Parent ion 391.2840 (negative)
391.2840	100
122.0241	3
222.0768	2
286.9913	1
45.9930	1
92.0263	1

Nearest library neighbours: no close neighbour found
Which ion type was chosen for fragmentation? [M-H]-
Enter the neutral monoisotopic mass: 392.2927
Possible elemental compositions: C25H41FS (-0.1 ppm), C18H41N4O3P (-0.9 ppm), C22H39F3O2 (+2.7 ppm), C22H42F2OS (-3.0 ppm), C24H40O4 (-3.5 ppm); 9 CHNOPSFCl formulas within 5 ppm
Which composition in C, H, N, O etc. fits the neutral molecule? C24H40O4
Any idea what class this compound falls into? Bile acids, alcohols and derivatives
Elucidated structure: CC(CCC(=O)O)C1CCC2C3C(O)CC4CC(O)CCC4(C)C3CCC12C
Where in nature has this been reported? Homo sapiens
MS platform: Orbitrap ID-X
CE: NCE 20%
